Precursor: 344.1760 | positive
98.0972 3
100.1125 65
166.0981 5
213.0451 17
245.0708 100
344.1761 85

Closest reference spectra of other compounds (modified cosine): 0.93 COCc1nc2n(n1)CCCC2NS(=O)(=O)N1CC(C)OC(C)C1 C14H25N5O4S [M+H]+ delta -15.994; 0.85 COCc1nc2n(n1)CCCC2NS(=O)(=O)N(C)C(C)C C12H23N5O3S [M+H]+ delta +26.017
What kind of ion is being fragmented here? [M+H]+
What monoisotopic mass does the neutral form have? 343.1678
Give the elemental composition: C14H25N5O3S
Major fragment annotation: 245.0708 C8H13N4O3S+, 213.0451 C7H9N4O2S+, 100.1125 C6H14N+
What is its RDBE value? 5
Annotated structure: COCc1nc2n(n1)CCCC2NS(=O)(=O)N1CCCC(C)C1
MS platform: Bruker timsTOF Pro 2
CE: 20 eV
CCS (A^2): 179.2
